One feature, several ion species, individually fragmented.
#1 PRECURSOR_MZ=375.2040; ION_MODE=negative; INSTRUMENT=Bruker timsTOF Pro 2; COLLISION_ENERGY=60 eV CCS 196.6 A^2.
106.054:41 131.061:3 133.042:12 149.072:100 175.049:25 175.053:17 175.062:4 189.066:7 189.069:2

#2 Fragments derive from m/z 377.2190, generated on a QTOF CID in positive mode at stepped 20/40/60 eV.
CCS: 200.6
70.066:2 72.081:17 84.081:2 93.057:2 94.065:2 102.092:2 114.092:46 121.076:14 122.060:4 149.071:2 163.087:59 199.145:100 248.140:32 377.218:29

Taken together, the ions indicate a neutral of 376.2113 from 375.2040 as [M-H]-, 376.2117 from 377.2190 as [M+H]+.
1. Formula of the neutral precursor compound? C19H28N4O4
2. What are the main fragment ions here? from the [M+H]+ precursor, 248.140 C13H18N3O2+, 199.145 C10H19N2O2+, 163.087 C9H11N2O+, 114.092 C6H12NO+, 72.081 C4H10N+
3. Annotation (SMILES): C(C)N(CC(=O)Nc1ccc(NC(C)=O)cc1)CC(=O)N1CCOC(C)C1
